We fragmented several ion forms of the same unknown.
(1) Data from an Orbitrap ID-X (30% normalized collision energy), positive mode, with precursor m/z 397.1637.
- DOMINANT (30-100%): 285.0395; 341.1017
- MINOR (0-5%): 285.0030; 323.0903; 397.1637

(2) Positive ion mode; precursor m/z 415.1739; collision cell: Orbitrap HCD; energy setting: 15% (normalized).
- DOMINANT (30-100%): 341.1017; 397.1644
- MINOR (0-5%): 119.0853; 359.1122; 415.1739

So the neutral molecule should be 414.1670 from 397.1637 as [M+H-H2O]+, 414.1666 from 415.1739 as [M+H]+.
- Deduce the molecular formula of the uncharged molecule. C23H26O7
- Annotated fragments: from the [M+H-H2O]+ precursor, 341.1017 C19H17O6+; 285.0395 C15H9O6+
- What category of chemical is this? Organoheterocyclic compounds > Benzopyrans
- Structure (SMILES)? CC(C)=CCc1c(O)cc2oc3cc(O)c(O)c(CCC(C)(C)O)c3c(=O)c2c1O
- Which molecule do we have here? Garcinone C
- Known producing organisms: Garcinia mangostana, Garcinia xipshuanbannaensis
